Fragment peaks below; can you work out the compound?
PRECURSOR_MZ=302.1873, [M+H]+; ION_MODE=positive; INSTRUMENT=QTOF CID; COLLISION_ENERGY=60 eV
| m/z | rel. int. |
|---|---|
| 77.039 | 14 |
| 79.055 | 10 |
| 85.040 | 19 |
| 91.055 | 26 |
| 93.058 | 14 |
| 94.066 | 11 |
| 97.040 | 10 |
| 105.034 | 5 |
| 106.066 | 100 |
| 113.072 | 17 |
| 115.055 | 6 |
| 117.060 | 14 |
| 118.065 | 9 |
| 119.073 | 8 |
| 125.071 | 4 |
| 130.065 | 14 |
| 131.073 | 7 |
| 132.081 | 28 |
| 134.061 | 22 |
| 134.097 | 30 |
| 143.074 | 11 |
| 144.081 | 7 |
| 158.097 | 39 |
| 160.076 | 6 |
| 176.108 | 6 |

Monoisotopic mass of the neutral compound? 301.1790. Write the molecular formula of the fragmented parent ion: C17H24N3O2+. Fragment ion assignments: 158.097 C11H12N+, 134.097 C9H12N+, 134.061 C8H8NO+, 132.081 C9H10N+, 106.066 C7H8N+. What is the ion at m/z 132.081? C9H10N+. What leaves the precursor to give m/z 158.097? C6H12N2O2. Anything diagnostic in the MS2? 77.039 = phenyl. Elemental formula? C17H23N3O2. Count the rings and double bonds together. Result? 8. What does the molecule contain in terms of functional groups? amide, benzene ring, pyrazole. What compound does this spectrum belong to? N-(2-tert-butylphenyl)-2-[(1-ethyl-1H-pyrazol-4-yl)oxy]acetamide. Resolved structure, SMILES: CCn1cc(OCC(=O)Nc2ccccc2C(C)(C)C)cn1.
